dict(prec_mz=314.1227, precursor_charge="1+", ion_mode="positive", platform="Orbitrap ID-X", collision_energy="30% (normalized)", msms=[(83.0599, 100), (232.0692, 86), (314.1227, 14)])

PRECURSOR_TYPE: [M+H]+. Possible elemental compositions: C13H14F3N5O (+1.2 ppm), C14H19NO7 (-2.3 ppm), C10H21ClFN5OS (+4.7 ppm); 18 CHNOPSFCl formulas within 5 ppm. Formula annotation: C13H14F3N5O. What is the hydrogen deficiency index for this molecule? 8. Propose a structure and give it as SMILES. Cc1nc(C(=O)NCCn2ccnc2C)cc(C(F)(F)F)n1.
